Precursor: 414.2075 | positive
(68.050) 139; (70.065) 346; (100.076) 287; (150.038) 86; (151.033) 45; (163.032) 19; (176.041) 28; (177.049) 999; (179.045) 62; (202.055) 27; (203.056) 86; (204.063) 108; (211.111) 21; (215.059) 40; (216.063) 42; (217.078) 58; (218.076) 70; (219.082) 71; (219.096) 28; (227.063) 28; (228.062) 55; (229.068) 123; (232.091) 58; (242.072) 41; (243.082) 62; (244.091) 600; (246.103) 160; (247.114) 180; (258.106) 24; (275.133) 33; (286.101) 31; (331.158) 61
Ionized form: [M+H]+
Which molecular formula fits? C20H27N7OS
Top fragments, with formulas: 244.091 C13H14N3S+, 177.049 C9H9N2S+, 100.076 C5H10NO+, 70.065 C4H8N+, 68.050 C4H6N+
What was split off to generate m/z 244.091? C7H14N4O
How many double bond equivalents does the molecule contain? 11
SMILES: n1c(CN2CCOCC2)nc(N2CCCC2c2nncn2C)c2c(C)c(C)sc12
Instrument: Bruker timsTOF Pro 2
Energy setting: 60 eV
CCS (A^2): 194.3
